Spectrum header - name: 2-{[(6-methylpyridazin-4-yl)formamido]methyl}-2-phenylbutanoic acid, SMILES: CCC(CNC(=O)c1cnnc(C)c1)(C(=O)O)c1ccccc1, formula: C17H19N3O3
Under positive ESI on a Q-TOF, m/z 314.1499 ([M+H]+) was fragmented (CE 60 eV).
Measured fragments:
150.067 5 C7H8N3O+
123.056 2 C6H7N2O+
122.048 2 C6H6N2O+
94.053 100 C5H6N2+
93.046 2 C5H5N2+
91.055 2 C7H7+
79.030 7 C4H3N2+
